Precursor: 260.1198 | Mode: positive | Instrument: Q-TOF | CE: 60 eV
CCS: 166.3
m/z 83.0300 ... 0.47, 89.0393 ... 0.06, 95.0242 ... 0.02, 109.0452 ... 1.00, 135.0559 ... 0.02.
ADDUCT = [M+H]+
FORMULA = C14H14FN3O
SMILES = O=C(NCc1ccc(F)cc1)c1cn(C2CC2)cn1
